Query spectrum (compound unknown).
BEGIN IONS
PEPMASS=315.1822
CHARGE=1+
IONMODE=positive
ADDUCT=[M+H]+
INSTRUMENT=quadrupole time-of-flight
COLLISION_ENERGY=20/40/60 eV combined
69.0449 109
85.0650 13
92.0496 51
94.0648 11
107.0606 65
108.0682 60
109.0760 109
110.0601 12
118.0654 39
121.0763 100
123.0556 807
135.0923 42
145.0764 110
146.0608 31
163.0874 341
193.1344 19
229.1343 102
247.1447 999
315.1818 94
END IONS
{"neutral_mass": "314.1743", "precursor_ion": "C17H23N4O2+", "fragments": "247.1447 C14H19N2O2+, 163.0874 C9H11N2O+, 145.0764 C9H9N2+, 123.0556 C6H7N2O+, 109.0760 C6H9N2+", "formula": "C17H22N4O2", "rdbe": "9", "groups": "amide, benzene ring, pyrazole", "name": "3-methyl-N-{4-[3-(1H-pyrazol-1-yl)propanamido]phenyl}butanamide", "smiles": "CC(C)CC(=O)Nc1ccc(NC(=O)CCn2cccn2)cc1"}
